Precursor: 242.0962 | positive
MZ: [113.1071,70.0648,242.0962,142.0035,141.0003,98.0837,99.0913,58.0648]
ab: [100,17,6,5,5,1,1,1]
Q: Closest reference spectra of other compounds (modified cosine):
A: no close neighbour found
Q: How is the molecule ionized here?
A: [M+H]+
Q: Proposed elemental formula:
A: C10H15N3O2S
Q: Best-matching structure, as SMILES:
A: CN1CCN(Cc2nc(C(=O)O)cs2)CC1
Q: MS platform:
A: Orbitrap ID-X
Q: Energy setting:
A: 30% (normalized)
